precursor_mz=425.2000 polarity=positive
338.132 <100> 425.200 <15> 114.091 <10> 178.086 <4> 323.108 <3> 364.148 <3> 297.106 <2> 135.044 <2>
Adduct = [M+H]+
Formula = C23H28N4O2S
Fragments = 364.148 C21H22N3OS+, 338.132 C19H20N3OS+, 114.091 C6H12NO+
Smiles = COc1ccc(-c2nc(N3CCN(CCO)CC3)c3c4c(sc3n2)CCCC4)cc1
Instrument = Orbitrap ID-X
Collision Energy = 45% (normalized)
